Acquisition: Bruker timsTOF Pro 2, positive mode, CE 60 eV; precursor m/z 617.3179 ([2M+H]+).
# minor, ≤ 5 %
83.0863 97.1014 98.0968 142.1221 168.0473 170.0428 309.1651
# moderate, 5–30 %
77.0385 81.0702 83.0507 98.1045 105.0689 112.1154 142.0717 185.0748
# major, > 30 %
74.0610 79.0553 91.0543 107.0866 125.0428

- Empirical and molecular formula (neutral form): C16H24N2O2S
- Key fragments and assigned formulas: 125.0428 C7H9S+; 107.0866 C8H11+; 91.0543 C7H7+; 79.0553 C6H7+; 74.0610 C3H8NO+
- Hydrogen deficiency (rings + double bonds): 6
- Which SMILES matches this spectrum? CC(CNC(=O)NC1CCOC(C2CC2)C1)c1ccsc1
